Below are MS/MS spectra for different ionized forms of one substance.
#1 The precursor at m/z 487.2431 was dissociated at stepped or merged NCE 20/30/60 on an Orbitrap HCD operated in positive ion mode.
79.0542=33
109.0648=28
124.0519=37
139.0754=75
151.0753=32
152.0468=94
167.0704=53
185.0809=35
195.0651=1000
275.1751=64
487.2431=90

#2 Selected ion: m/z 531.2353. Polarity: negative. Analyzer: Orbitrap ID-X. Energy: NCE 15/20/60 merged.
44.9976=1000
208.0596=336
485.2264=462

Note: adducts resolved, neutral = 486.2358 from 487.2431 as [M+H]+, 486.2371 from 531.2353 as [M+HCOO]-.
Neutral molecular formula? C26H34N2O7
Top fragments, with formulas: from the [M+H]+ precursor, 275.1751 C16H23N2O2+, 195.0651 C10H11O4+, 167.0704 C9H11O3+, 152.0468 C8H8O3+, 139.0754 C8H11O2+
Identify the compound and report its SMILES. COc1cc(CNC(=O)C2(C)CCN(C(=O)c3cc(OC)c(OC)c(OC)c3)CC2)cc(OC)c1
Proposed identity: N-[(3,5-DIMETHOXYPHENYL)METHYL]-4-METHYL-1-(3,4,5-TRIMETHOXYBENZOYL)PIPERIDINE-4-CARBOXAMIDE
